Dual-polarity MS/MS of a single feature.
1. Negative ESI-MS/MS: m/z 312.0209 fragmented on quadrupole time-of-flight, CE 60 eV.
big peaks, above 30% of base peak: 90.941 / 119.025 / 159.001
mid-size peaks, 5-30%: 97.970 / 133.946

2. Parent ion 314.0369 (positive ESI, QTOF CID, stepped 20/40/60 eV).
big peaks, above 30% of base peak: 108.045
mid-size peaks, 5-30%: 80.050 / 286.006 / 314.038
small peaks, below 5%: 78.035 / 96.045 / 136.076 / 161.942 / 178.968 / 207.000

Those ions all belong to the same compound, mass 313.0282 from 312.0209 as [M-H]-; 313.0296 from 314.0369 as [M+H]+.
1. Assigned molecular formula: C12H12ClN3O3S
2. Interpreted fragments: from the [M-H]- precursor, 133.946 C3HClNOS-; 119.025 C6H3N2O-; 97.970 C3NOS-
3. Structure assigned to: 4-chloro-N-[(2-ethoxypyridin-3-yl)methyl]-3-hydroxy-1,2-thiazole-5-carboxamide
4. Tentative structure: Clc1c(O)nsc1C(=O)NCc1cccnc1OCC
